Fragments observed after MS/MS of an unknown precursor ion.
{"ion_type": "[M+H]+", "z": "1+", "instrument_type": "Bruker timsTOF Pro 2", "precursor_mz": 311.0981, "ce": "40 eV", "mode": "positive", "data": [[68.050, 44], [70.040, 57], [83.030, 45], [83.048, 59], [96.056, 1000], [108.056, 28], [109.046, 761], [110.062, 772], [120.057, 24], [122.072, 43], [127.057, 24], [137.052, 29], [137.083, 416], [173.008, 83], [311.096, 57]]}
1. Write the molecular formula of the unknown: C13H15FN4O2S
2. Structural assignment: N1(S(=O)(=O)c2cc(C)cc(F)c2)CCC(c2nnc[nH]2)C1
